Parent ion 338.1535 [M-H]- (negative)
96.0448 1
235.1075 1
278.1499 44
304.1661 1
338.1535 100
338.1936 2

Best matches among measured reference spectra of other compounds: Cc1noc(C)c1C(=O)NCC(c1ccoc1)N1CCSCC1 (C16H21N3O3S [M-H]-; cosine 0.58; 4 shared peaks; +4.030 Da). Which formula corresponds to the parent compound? C16H25N3O3S. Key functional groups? amide; tertiary amine; thioether. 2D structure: Cc1noc(C)c1C(=O)NCC1(N2CCSCC2)CCOCC1. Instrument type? Orbitrap ID-X. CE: NCE 20.
